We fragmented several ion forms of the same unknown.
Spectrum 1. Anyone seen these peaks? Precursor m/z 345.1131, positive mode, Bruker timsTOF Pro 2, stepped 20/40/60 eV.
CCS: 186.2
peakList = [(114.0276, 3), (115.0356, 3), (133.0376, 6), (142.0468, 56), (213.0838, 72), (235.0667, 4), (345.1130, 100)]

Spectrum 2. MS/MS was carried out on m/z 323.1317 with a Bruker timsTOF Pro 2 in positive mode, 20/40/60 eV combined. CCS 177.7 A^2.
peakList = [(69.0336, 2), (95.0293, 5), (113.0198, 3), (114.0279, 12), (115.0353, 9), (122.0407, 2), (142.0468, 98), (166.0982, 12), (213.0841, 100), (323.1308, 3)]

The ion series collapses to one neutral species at 322.1239 from 345.1131 as [M+Na]+; 322.1244 from 323.1317 as [M+H]+.
{"formula": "C15H16F2N4O2", "fragments": "from the [M+Na]+ precursor, 213.0838 C10H11F2N2O+, 142.0468 C7H6F2N+, 133.0376 C5H6N2NaO+, 115.0356 C6H5F2+", "smiles": "CN(CC(=O)Nc1cc(F)cc(F)c1)Cc1noc(C2CC2)n1", "name": "2-{[(5-cyclopropyl-1,2,4-oxadiazol-3-yl)methyl](methyl)amino}-N-(3,5-difluorophenyl)acetamide"}
